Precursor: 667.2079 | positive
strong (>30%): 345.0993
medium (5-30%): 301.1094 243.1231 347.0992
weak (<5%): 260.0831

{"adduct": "[2M+Na]+", "neutral_mass": "322.1100", "formula": "C14H18N4O3S", "rdbe": "8", "smiles": "CC(C)c1cc(C(=O)NCCc2nc(C(=O)O)cs2)nn1C", "instrument": "Bruker timsTOF Pro 2", "collision_energy": "20/40/60 eV combined", "ccs": "255.1"}
